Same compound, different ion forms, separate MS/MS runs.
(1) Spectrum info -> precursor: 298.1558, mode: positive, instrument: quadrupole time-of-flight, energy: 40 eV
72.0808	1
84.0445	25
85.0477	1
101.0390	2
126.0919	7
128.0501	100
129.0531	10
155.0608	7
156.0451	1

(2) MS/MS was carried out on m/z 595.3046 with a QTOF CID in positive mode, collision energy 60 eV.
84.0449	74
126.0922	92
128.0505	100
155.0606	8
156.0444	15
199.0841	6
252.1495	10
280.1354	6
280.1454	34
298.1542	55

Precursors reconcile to 297.1485 from 298.1558 as [M+H]+; 297.1487 from 595.3046 as [2M+H]+.
Best-fit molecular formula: C17H19N3O2
Main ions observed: from the [M+H]+ precursor, 155.0608 C10H7N2+, 128.0501 C9H6N+, 126.0919 C7H12NO+, 84.0445 C4H6NO+
Q: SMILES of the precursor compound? CC(C)N1CCC(NC(=O)c2nccc3ccccc23)C1=O
